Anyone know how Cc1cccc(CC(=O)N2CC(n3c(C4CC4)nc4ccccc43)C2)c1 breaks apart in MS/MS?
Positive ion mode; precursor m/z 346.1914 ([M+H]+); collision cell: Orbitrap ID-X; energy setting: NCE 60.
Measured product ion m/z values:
**over 30%** 105.0695 [C8H9+] 56.0492 [C3H6N+]
**5 to 30%** 185.1072 [C12H13N2+] 159.0914 [C10H11N2+]
**up to 5%** 169.0759 [C11H9N2+] 131.0853
